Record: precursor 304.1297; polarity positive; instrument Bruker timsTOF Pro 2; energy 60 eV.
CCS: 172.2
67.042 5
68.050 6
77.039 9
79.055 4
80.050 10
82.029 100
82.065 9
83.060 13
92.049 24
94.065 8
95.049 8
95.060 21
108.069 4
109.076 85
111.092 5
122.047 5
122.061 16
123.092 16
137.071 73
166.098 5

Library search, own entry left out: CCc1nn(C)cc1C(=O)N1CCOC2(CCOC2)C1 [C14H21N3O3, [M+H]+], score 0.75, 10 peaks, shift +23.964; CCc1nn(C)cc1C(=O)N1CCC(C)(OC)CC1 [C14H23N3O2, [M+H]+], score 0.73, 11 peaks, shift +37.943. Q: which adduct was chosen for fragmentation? [M+H]+. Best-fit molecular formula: C15H17N3O4. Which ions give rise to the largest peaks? 137.071 C7H9N2O+; 109.076 C6H9N2+; 82.029 C4H4NO+. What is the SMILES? CCc1nn(C)cc1C(=O)N1CCc2occc2C1C(=O)O.
